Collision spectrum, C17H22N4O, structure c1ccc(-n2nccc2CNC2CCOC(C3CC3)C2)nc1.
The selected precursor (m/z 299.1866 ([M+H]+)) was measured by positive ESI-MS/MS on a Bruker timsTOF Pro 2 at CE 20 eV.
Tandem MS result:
158.072 (999), 201.114 (59), 213.114 (553), 231.125 (416), 299.187 (425)
Ion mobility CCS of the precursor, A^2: 171.4
